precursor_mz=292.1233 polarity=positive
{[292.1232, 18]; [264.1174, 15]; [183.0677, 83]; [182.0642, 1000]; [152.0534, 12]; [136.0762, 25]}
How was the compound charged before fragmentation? [M+H]+
Candidate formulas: C9H20ClF2N3O3 (-0.4 ppm), C13H17N5OS (+2.2 ppm), C11H19FN3O3P (+4.2 ppm), C7H19F2N5O3S (-5.6 ppm), C9H17N5O6 (-6.4 ppm); 26 CHNOPSFCl formulas within 10 ppm
Molecular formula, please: C13H17N5OS
Parent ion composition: C13H18N5OS+
Which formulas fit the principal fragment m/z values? 182.0642 C9H12NOS+
Substructures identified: methoxy; thioether; pyridine
Name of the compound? 4-methoxy-3,5-dimethyl-2-({[1-(prop-2-en-1-yl)-1H-1,2,3,4-tetrazol-5-yl]sulfanyl}methyl)pyridine
Assigned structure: n1(CC=C)nnnc1SCc1ncc(C)c(OC)c1C
Which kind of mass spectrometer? Bruker timsTOF Pro 2
Collision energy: 20 eV
CCS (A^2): 167.1
